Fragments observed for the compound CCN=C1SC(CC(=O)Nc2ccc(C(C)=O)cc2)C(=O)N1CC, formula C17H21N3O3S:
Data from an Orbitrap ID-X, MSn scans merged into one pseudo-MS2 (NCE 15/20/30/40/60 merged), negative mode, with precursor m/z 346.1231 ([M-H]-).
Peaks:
mz	Relative intensity	assignment
41.998	33	CNO-
86.991	7	C3H3OS-
98.061	25	C5H8NO-
131.064	100	C5H11N2S-
134.061	42	C8H8NO-
214.051	71	C12H8NO3-
248.038	86	C12H10NO3S-
346.122	34	C17H20N3O3S-
